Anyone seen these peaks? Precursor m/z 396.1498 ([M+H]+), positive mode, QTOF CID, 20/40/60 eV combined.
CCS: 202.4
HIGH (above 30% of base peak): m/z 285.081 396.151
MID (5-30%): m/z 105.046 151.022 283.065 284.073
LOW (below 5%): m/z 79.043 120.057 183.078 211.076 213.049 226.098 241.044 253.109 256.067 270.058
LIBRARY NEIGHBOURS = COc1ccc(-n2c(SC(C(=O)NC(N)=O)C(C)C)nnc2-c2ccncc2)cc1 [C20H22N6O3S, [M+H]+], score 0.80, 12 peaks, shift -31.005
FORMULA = C20H21N5O2S
SMILES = COc1ccc(-n2c(SC3CCCCNC3=O)nnc2-c2ccncc2)cc1
